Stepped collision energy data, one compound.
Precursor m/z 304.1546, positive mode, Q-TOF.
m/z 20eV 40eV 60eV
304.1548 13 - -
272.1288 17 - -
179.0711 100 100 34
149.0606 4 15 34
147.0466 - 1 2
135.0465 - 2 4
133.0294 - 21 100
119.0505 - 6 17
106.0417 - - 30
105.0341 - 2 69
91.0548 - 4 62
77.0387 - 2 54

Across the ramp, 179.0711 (C10H11O3+) is the base peak at the low end and 133.0294 (C8H5O2+) at the high end.
1. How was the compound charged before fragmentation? [M+H]+
2. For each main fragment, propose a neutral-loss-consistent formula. 272.1288 C16H18NO3+, 179.0711 C10H11O3+, 149.0606 C9H9O2+, 133.0294 C8H5O2+, 119.0505 C8H7O+, 106.0417 C7H6O+, 105.0341 C7H5O+, 91.0548 C7H7+
3. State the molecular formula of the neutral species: C17H21NO4
4. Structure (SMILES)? COC(=O)c1cc(CNC(=O)CC2C=CCC2)ccc1OC
